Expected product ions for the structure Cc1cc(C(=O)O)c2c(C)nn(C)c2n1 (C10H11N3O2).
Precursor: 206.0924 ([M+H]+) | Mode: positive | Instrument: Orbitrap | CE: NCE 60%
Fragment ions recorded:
65.0383 → 100
92.0492 → 85
94.0649 → 62
146.0713 → 59
118.0649 → 52
160.0869 → 48
110.0599 → 46
80.0492 → 39
178.0977 → 39
147.0791 → 39
105.0445 → 35
93.0571 → 34
78.0335 → 34
91.0540 → 33
43.0177 → 31
119.0602 → 29
